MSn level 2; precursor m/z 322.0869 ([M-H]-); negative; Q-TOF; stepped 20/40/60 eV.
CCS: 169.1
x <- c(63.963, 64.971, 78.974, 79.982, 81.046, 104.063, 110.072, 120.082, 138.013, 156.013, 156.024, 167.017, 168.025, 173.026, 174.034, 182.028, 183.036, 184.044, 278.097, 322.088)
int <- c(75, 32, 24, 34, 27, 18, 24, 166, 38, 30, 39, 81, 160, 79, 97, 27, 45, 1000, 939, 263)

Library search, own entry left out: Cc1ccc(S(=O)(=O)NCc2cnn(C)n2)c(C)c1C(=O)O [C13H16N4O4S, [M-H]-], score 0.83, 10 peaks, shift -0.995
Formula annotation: C14H17N3O4S
Elemental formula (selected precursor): C14H16N3O4S-
Q: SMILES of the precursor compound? CCc1ccc(S(=O)(=O)NCc2cnn(C)c2)cc1C(=O)O
